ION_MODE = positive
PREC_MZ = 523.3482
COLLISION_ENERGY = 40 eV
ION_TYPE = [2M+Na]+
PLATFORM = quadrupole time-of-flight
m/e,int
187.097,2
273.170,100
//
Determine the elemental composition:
C13H22N4O
Which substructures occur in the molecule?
lactam; tertiary amine; piperazine; pyrazole
Identify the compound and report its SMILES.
CCCC1(C)C(=O)NCCN1Cc1ccn(C)n1
